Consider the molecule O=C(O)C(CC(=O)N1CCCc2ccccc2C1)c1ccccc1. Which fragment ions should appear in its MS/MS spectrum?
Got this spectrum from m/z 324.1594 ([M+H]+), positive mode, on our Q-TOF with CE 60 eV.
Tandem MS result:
strong (>30%): 105.071
medium (5-30%): 77.040 79.055 89.039 91.055 103.055 116.063 131.086
weak (<5%): 115.055 129.070 131.050
